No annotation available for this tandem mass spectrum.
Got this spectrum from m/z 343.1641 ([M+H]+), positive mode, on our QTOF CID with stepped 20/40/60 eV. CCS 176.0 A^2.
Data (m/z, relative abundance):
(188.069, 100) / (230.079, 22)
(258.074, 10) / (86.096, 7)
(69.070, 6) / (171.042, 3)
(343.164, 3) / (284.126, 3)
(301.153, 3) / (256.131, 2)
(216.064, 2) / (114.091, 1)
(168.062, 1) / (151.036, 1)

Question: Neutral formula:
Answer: C17H21F3N2O2
Question: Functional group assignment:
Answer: amide, benzene ring, trifluoromethyl
Question: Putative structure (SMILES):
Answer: CC(=O)NC(C)(C(=O)NC(C)C1CC1)c1cccc(C(F)(F)F)c1
